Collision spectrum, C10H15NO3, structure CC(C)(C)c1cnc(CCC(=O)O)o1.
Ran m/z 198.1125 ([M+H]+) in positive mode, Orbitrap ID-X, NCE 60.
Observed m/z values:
41.0386:135[C3H5+] 42.0338:220[C2H4N+] 43.0179:120[C2H3O+] 53.0386:275 55.0178:501[C3H3O+] 55.0542:168[C4H7+] 56.0494:75[C3H6N+] 68.0494:60[C4H6N+] 72.0443:152 73.0284:77[C3H5O2+] 79.0542:999 81.0699:767 91.0542:92 94.0652:100[C6H8N+] 95.0491:89[C6H7O+] 96.0808:198[C6H10N+] 98.0965:916[C6H12N+] 100.0394:124 134.0967:149[C9H12N+]
